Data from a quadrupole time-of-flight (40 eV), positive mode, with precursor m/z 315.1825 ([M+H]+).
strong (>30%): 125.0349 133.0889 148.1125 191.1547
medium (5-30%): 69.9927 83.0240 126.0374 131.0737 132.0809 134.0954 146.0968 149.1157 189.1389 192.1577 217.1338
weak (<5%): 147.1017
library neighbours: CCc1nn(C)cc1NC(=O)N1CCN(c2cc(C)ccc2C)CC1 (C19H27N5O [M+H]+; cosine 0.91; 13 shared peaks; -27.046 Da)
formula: C17H22N4O2
groups: aniline nitrogen; urea; benzene ring; piperazine
smiles: Cc1cc(NC(=O)N2CCN(c3cccc(C)c3C)CC2)no1
